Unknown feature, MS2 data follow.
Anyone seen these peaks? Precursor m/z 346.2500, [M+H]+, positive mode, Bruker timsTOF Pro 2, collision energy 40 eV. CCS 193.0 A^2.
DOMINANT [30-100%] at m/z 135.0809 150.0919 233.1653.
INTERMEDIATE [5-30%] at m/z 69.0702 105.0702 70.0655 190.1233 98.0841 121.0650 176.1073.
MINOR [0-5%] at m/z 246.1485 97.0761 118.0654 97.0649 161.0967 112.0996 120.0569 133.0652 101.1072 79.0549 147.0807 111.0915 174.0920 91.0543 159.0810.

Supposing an [M+H]+ ion, M works out to 346.2500 - 1.0073 = 345.2427 Da.
Exam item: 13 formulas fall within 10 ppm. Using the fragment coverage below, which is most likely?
C13H31N9S +1.2 ppm, 19%
C20H31N3O2 +3.2 ppm, 100%
C15H32ClN7 +5.7 ppm, 93%
C13H28FN9O +7.6 ppm, 91%
Fragment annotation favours C20H31N3O2, with a +3.2 ppm error and RDBE of 7.
Peak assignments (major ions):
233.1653 C14H21N2O+, loss of C6H11NO
190.1233 C12H16NO+, loss of C8H16N2O
150.0919 C9H12NO+, loss of C11H20N2O
135.0809 C9H11O+, loss of C11H21N3O
121.0650 C8H9O+, loss of C12H23N3O
105.0702 C8H9+, loss of C12H23N3O2
98.0841 C5H10N2+, loss of C15H22NO2
70.0655 C4H8N+, loss of C16H24N2O2
69.0702 C5H9+, loss of C15H23N3O2
Cleaved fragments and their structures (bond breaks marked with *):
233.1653 *C(CN1CCN(C)CC1)c1ccc(OC)cc1
150.0919 *CC(N*)c1ccc(OC)cc1
135.0809 *CC(*)c1ccc(OC)cc1
121.0650 *C(*)c1ccc(OC)cc1
Top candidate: N-[1-(4-methoxyphenyl)-2-(4-methylpiperazin-1-yl)ethyl]cyclopentanecarboxamide, C20H31N3O2, SMILES COc1ccc(C(CN2CCN(C)CC2)NC(=O)C2CCCC2)cc1
WARNING: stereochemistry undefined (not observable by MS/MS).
